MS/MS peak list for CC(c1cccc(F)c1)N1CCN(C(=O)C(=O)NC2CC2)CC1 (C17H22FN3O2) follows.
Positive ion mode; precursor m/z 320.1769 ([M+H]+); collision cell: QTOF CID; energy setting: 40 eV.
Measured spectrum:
m/z:70.065, intensity:0.06, annotation:C4H8N+; m/z:71.060, intensity:0.05, annotation:C3H7N2+; m/z:77.039, intensity:0.09, annotation:C6H5+; m/z:85.076, intensity:0.07, annotation:C4H9N2+; m/z:87.092, intensity:0.04, annotation:C4H11N2+; m/z:100.076, intensity:0.03, annotation:C5H10NO+; m/z:103.055, intensity:0.57, annotation:C8H7+; m/z:113.071, intensity:0.42, annotation:C5H9N2O+; m/z:123.061, intensity:1.00, annotation:C8H8F+; m/z:127.087, intensity:0.07, annotation:C6H11N2O+; m/z:133.076, intensity:0.05, annotation:C8H9N2+; m/z:155.082, intensity:0.03, annotation:C7H11N2O2+
Ion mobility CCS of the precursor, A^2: 179.1
